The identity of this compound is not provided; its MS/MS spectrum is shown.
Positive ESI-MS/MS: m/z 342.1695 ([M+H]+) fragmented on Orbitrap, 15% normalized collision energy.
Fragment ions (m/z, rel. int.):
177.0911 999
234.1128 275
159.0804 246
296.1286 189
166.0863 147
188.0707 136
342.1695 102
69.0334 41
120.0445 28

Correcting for [M+H]+, the parent compound comes out at 342.1695 - 1.0073 = 341.1622 Da.
Formula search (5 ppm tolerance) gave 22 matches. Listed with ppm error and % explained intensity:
C20H23NO4 -1.4 ppm, 100%
C14H24N5O3P +1.6 ppm, 100%
C13H20FN7O3 +3.1 ppm, 100%
C13H23N7O2S -3.4 ppm, 100%
Tied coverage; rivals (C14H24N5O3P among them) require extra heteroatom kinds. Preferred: C20H23NO4, -1.4 ppm, RDBE 10.
Main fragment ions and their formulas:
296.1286 C18H18NO3+, loss of ethanol (C2H6O)
234.1128 C13H16NO3+, loss of C7H8O
188.0707 C11H10NO2+, loss of C9H14O2
177.0911 C11H13O2+, loss of C9H11NO2
166.0863 C9H12NO2+, loss of C11H12O2
159.0804 C11H11O+, loss of C9H13NO3
69.0334 C4H5O+, loss of C16H19NO3
Possible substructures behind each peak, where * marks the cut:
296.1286 *C(=O)c1ccccc1NC(=O)CCCOc1ccccc1C
234.1128 *CCCC(=O)Nc1ccccc1C(=O)OCC
188.0707 *CCCC(=O)Nc1ccccc1C(*)=O
177.0911 *C(=O)CCCOc1ccccc1C
Annotation: CCOC(=O)c1ccccc1NC(=O)CCCOc1ccccc1C, C20H23NO4
